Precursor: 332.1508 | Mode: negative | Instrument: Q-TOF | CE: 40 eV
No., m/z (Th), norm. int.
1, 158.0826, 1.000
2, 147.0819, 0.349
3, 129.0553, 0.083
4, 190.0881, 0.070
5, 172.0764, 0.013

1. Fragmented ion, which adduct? [M-H]-
2. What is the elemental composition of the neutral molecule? C18H23NO5
3. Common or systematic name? 4-{[(5,6-dimethyl-2,3-dihydro-1-benzofuran-3-yl)formamido]methyl}oxane-4-carboxylic acid
4. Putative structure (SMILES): Cc1cc2c(cc1C)C(C(=O)NCC1(C(=O)O)CCOCC1)CO2
